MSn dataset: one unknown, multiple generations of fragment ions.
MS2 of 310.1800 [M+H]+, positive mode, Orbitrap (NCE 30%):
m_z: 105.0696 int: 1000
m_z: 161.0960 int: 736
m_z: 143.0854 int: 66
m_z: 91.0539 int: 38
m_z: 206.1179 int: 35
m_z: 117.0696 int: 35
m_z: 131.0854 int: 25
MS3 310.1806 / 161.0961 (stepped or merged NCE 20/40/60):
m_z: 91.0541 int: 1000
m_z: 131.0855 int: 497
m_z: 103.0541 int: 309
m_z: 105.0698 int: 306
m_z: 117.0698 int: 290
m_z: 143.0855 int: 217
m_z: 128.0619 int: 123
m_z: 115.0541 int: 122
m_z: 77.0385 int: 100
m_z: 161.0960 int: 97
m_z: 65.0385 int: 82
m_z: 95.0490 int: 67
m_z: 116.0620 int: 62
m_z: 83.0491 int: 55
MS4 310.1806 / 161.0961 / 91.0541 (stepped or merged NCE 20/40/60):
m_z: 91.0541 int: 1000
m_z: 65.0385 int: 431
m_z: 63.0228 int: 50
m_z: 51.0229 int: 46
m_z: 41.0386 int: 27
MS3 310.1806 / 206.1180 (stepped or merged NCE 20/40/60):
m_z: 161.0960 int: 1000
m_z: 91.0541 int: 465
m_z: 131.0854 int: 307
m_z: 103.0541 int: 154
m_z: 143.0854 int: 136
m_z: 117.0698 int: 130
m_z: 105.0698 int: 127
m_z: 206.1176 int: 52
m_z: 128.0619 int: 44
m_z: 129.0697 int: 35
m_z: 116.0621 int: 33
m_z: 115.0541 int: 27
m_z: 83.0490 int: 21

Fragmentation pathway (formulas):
C20H24NO2+, minus C9H11NO gives C11H13O+, minus C4H6O gives C7H7+
C20H24NO2+, minus C8H8 gives C12H16NO2+
Formula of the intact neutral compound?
C20H23NO2
Can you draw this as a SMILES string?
CC(NC(=O)C1(c2ccccc2)CCOCC1)c1ccccc1
Which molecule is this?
4-phenyl-N-(1-phenylethyl)tetrahydro-2H-pyran-4-carboxamide
